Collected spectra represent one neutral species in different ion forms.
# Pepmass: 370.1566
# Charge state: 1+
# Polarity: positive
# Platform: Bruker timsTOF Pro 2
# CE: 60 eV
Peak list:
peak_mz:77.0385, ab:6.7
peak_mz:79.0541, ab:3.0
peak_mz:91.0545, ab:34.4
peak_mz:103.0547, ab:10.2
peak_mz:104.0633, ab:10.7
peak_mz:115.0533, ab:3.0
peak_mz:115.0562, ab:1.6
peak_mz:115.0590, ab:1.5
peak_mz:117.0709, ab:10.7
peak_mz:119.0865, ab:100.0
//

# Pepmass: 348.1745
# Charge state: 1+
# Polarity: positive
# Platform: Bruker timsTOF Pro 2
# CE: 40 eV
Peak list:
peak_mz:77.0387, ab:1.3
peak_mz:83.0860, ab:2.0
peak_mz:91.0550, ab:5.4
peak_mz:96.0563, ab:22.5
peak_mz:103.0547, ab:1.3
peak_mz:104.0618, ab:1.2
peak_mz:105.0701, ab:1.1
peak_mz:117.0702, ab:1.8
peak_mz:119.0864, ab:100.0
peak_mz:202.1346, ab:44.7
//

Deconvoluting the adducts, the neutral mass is 347.1674 from 370.1566 as [M+Na]+, 347.1672 from 348.1745 as [M+H]+.
Question: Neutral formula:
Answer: C18H25N3O2S
Question: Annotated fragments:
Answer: from the [M+H]+ precursor, 119.0864 C9H11+; 96.0563 C4H6N3+; 91.0550 C7H7+
Question: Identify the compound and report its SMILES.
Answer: Cc1cc(C)cc(CS(=O)(=O)c2nnc(C)n2C2CCCCC2)c1
